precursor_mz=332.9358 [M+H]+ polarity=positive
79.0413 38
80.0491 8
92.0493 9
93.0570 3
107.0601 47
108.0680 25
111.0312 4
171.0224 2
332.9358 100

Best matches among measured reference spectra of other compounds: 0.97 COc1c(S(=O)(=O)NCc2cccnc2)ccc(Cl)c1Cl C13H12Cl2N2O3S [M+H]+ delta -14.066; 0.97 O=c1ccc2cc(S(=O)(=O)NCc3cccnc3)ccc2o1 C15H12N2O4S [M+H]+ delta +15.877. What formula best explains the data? C10H9BrN2O2S2. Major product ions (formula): 108.0680 C6H8N2+, 107.0601 C6H7N2+, 93.0570 C6H7N+, 92.0493 C6H6N+, 80.0491 C5H6N+, 79.0413 C5H5N+. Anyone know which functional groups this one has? sulfonamide; pyridine; thiophene; aryl bromide. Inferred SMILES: c1cncc(CNS(=O)(=O)c2ccc(Br)s2)c1. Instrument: Orbitrap ID-X. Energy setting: stepped or merged NCE 20/45/60.
